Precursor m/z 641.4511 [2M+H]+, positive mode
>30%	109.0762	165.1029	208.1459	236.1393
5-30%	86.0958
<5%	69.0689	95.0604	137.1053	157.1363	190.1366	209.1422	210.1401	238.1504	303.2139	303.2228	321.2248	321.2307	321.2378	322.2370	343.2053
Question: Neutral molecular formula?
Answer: C17H28N4O2
Question: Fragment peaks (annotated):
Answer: 236.1393 C12H18N3O2+; 208.1459 C11H18N3O+; 109.0762 C6H9N2+
Question: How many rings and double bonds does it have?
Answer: 6
Question: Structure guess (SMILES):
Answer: Cc1n[nH]c(C)c1CC(C)C(=O)NC(C)C(=O)NC1CCCC1
Question: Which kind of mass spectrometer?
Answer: Bruker timsTOF Pro 2
Question: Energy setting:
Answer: 60 eV
Question: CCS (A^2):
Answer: 256.1
